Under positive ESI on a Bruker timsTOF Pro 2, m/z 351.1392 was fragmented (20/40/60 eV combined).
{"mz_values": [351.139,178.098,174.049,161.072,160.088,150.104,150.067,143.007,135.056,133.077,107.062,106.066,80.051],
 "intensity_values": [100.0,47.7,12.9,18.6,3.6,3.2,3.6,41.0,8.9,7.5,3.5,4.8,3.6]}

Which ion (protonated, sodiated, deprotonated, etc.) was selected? [M+H]+
Molecular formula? C17H20ClFN4O
Give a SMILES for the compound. CN(Cc1ccc(F)cc1Cl)C(=O)c1cn[nH]c1C1CCCCN1
